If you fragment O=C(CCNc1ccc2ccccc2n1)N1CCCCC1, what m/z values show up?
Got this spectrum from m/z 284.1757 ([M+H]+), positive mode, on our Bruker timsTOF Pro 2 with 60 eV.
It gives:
157.0763 [21] <C10H9N2+>; 145.0761 [11] <C9H9N2+>; 140.1074 [6] <C8H14NO+>; 128.0497 [100] <C9H6N+>;
101.0386 [8]; 86.0966 [9] <C5H12N+>; 84.0808 [5] <C5H10N+>; 77.0385 [3] <C6H5+>
Collision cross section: 168.3
